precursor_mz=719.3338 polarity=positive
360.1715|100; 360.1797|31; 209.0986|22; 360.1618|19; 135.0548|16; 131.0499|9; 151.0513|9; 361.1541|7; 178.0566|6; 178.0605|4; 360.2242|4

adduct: [2M+H]+
formula: C22H21N3O2
fragments: 360.1715 C22H22N3O2+, 178.0605 C8H8N3O2+, 135.0548 C7H7N2O+, 131.0499 C9H7O+
smiles: n1c[nH]c(=O)c2c1CCN(C(=O)c1ccccc1CCc1ccccc1)C2
name: 6-[2-(2-phenylethyl)benzoyl]-3H,4H,5H,6H,7H,8H-pyrido[4,3-d]pyrimidin-4-one
instrument: Bruker timsTOF Pro 2
collision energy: 20/40/60 eV combined
